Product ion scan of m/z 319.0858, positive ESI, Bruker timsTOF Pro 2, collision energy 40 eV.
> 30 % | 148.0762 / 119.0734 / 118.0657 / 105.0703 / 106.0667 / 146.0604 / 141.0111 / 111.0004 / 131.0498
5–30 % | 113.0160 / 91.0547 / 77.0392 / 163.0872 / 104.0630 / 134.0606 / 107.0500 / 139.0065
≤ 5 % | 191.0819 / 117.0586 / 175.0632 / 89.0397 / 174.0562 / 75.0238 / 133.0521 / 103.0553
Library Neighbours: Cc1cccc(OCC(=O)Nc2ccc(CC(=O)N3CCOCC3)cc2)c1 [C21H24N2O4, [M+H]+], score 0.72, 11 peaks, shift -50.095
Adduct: [M+H]+
Formula: C16H15ClN2O3
Precursor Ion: C16H16ClN2O3+
Smiles: O=C(COc1ccc(Cl)cc1)Nc1ccc(CC(N)=O)cc1
